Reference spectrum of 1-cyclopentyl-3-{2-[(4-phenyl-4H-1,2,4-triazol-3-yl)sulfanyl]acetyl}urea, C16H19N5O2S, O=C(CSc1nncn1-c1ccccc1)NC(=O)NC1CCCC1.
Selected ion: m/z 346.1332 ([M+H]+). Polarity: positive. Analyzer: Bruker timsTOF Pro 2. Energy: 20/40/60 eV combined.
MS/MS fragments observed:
101.035(34),
136.023(59),
169.098(30),
176.029(40),
190.045(256),
218.039(315),
235.066(48),
261.045(1000)
CCS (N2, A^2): 186.0
